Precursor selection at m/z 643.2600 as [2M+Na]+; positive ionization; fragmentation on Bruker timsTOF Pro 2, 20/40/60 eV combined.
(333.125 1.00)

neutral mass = 310.1351
formula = C15H22N2O3S
